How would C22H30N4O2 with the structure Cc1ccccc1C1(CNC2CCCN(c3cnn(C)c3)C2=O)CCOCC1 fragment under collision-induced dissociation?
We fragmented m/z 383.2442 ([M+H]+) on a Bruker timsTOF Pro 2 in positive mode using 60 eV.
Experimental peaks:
150.103 : 100 <C8H12N3+>, 105.071 : 79 <C8H9+>, 128.063 : 45 <C10H8+>, 143.086 : 22 <C11H11+>
129.070 : 17 <C10H9+>, 108.056 : 16 <C5H6N3+>, 177.114 : 14 <C9H13N4+>, 141.071 : 13 <C11H9+>
142.078 : 9 <C11H10+>, 127.055 : 8 <C10H7+>, 130.078 : 8 <C10H10+>, 156.094 : 8 <C12H12+>
